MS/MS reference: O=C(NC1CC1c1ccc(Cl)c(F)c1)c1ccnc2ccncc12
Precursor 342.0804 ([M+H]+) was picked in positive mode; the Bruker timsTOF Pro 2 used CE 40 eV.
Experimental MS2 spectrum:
m/z: 342.0811, I: 6, ion: C18H14ClFN3O+
m/z: 174.0665, I: 6, ion: C9H8N3O+
m/z: 159.0554, I: 10, ion: C9H7N2O+
m/z: 144.0686, I: 9
m/z: 134.0529, I: 7, ion: C9H7F+
m/z: 130.0529, I: 100, ion: C8H6N2+
m/z: 129.0451, I: 7, ion: C8H5N2+
m/z: 103.0418, I: 10
CCS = 187.6
